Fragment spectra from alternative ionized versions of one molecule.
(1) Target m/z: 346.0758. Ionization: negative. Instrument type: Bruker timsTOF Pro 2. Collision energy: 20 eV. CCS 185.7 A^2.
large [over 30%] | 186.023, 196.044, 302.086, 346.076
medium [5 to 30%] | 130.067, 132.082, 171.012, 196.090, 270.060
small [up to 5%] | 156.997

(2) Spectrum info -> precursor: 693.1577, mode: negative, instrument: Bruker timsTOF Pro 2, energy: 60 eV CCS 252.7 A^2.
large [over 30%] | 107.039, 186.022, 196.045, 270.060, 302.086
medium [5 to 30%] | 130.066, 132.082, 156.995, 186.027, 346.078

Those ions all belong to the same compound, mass 347.0831 from 346.0758 as [M-H]-; 347.0825 from 693.1577 as [2M-H]-.
Question: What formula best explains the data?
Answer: C17H17NO5S
Question: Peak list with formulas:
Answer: from the [M-H]- precursor, 302.086 C16H16NO3S-; 270.060 C15H12NO2S-; 196.044 C9H10NO2S-; 186.023 C7H8NO3S-; 171.012 C7H7O3S-
Question: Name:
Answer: 3-[({bicyclo[4.2.0]octa-1,3,5-trien-7-yl}methyl)sulfamoyl]-4-methoxybenzoic acid
Question: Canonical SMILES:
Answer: COc1ccc(C(=O)O)cc1S(=O)(=O)NCC1Cc2ccccc21
